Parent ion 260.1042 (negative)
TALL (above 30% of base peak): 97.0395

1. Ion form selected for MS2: [M-H]-
2. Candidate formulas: C13H15N3O3 (+0.5 ppm), C8H18F3N3OS (-3.0 ppm), C11H12FN7 (-9.0 ppm); 16 CHNOPSFCl formulas within 10 ppm
3. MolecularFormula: C13H15N3O3
4. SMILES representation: Cc1noc(CN(C)C(C(=O)O)c2ccccc2)n1
5. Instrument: Bruker timsTOF Pro 2
6. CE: 20/40/60 eV combined
7. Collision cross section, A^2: 251.2
